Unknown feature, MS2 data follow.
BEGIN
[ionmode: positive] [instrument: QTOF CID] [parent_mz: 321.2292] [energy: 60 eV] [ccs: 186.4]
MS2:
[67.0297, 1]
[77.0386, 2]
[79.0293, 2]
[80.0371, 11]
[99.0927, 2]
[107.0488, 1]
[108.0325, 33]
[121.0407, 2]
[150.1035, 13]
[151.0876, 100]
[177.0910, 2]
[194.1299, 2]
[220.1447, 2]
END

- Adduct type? [M+H]+
- Neutral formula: C17H28N4O2
- Annotated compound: 1-[3-(2-methylpropyl)-1H-pyrazole-5-carbonyl]-4-[(oxolan-3-yl)methyl]piperazine
- Suggested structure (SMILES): N1(C(=O)c2cc(CC(C)C)n[nH]2)CCN(CC2CCOC2)CC1
